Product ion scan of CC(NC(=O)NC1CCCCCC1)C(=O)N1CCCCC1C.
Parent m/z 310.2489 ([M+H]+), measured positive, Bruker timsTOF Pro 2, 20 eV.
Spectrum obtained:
mz | 171.1495 | 100.1126 | 197.1287 | 211.1458
Relative | 100 | 16 | 7 | 4
label | C9H19N2O+ | C6H14N+ | C10H17N2O2+ | C11H19N2O2+
